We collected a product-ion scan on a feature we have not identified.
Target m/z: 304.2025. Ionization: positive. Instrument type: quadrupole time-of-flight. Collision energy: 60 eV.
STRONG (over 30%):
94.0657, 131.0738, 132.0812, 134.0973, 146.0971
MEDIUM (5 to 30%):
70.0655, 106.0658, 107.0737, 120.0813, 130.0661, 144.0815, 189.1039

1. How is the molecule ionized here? [M+H]+
2. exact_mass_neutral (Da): 303.1947
3. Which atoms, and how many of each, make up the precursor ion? C17H26N3O2+
4. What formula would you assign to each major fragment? 146.0971 C10H12N+, 144.0815 C10H10N+, 134.0973 C9H12N+, 132.0812 C9H10N+, 131.0738 C9H9N+, 130.0661 C9H8N+, 107.0737 C7H9N+, 94.0657 C6H8N+
5. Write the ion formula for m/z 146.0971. C10H12N+
6. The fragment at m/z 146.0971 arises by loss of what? C7H14N2O2
7. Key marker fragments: 70.0655 = pyrrolinium (proline/pyrrolidine immonium)
8. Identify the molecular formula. C17H25N3O2
9. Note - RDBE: 7
10. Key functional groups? urea; pyridine; pyrrolidine
11. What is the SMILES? Cc1cccc(C2CCCN2C(=O)NCC2CCCOC2)n1
